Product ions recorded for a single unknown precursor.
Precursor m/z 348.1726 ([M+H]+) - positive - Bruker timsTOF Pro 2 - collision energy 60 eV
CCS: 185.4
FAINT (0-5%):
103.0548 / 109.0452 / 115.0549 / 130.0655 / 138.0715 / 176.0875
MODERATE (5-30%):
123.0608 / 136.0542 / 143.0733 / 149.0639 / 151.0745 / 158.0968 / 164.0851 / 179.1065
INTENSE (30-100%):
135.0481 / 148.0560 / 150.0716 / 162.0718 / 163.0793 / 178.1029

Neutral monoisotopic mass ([M+H]+): 348.1726 - 1.0073 = 347.1653 Da
Formula: C18H22FN3O3, +2.3 ppm, RDBE 9 (one of 51 candidates at 10 ppm).
Main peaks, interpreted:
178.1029 C11H13FN+, loss of C7H10N2O3
163.0793 C10H10FN+, loss of C8H13N2O3
162.0718 C10H9FN+, loss of C8H14N2O3
158.0968 C11H12N+, loss of C7H11FN2O3
150.0716 C9H9FN+, loss of C9H14N2O3
149.0639 C9H8FN+, loss of C9H15N2O3
148.0560 C9H7FN+, loss of C9H16N2O3
135.0481 C8H6FN+, loss of C10H17N2O3
123.0608 C8H8F+, loss of C10H15N3O3
Cleaved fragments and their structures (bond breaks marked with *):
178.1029 *CN1CCCc2ccc(C)c(F)c21
163.0793 *N1CCCc2ccc(C)c(F)c21
162.0718 *N1CCCc2ccc(C)c(F)c21
158.0968 *CN1CCCc2ccc(C)c(*)c21
Formula C18H22FN3O3 - structure COC1(c2nnc(CN3CCCc4ccc(C)c(F)c43)o2)CCOC1.
